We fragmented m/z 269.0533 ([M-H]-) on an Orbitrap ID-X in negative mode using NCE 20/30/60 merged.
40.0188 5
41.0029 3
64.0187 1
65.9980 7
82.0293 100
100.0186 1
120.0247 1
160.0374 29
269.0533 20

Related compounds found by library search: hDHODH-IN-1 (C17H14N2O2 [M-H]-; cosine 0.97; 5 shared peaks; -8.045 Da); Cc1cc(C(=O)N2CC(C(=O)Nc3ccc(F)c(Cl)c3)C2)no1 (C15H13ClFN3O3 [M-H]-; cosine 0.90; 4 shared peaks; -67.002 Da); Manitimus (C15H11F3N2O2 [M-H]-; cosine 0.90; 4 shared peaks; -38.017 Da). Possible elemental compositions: C10H14N4OS2 (-1.2 ppm), C7H12F2N4O3S (+2.8 ppm), C12H9F3N2O2 (-3.8 ppm); 17 CHNOPSFCl formulas within 5 ppm. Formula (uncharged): C12H9F3N2O2. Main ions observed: 160.0374 C7H5F3N-, 82.0293 C4H4NO-, 65.9980 C3NO-, 40.0188 C2H2N-. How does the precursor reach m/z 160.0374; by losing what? C5H3NO2. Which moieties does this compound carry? amide, benzene ring, trifluoromethyl. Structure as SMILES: Cc1oncc1C(=O)Nc1ccc(C(F)(F)F)cc1. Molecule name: leflunomide.
